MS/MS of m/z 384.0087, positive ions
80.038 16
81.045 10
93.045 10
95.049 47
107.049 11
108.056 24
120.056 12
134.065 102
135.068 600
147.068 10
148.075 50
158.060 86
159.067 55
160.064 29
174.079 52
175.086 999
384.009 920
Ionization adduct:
[M+H]+
Which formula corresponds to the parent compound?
C14H11Cl2N5O2S
Which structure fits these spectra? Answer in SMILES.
Cc1cc(NS(=O)(=O)c2cc(Cl)cc(Cl)c2)n(-c2ncccn2)n1
Name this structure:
3,5-dichloro-N-[3-methyl-1-(pyrimidin-2-yl)-1H-pyrazol-5-yl]benzene-1-sulfonamide
Instrument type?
Bruker timsTOF Pro 2
CE:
stepped 20/40/60 eV
CCS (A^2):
184.1
